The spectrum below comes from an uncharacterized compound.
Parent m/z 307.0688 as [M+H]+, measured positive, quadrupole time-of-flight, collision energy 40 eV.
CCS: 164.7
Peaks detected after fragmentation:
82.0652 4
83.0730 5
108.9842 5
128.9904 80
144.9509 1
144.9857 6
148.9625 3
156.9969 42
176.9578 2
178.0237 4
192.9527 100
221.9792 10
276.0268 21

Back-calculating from [M+H]+, 307.0688 - 1.0073 yields a neutral mass of 306.0615 Da.
77 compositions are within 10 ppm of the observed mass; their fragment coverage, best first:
C7H13F3N4O4S +1.8 ppm, 98%
C12H16ClFN2O2S +3.3 ppm, 98%
C11H16FN2O3PS +3.9 ppm, 98%
Both C12H16ClFN2O2S and C7H13F3N4O4S account for the product ions equally. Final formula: C12H16ClFN2O2S (+3.3 ppm, RDBE 5).
Formulas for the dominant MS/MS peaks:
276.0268 C11H12ClFNO2S+, loss of methylamine (CH5N)
221.9792 C7H6ClFNO2S+, loss of C5H11N
192.9527 C6H3ClFO2S+, loss of C6H14N2
128.9904 C6H3ClF+, loss of C6H14N2O2S
83.0730 C5H9N+, loss of C7H8ClFNO2S
Q: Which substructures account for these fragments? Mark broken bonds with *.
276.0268 *C1CCCN(S(=O)(=O)c2cccc(Cl)c2F)C1
192.9527 *S(=O)(=O)c1cccc(Cl)c1F
128.9904 *c1cccc(Cl)c1F
83.0730 *C1CCCN(*)C1
Verdict: 1-(3-chloro-2-fluorobenzenesulfonyl)-N-methylpiperidin-3-amine, formula C12H16ClFN2O2S, SMILES CNC1CCCN(S(=O)(=O)c2cccc(Cl)c2F)C1.
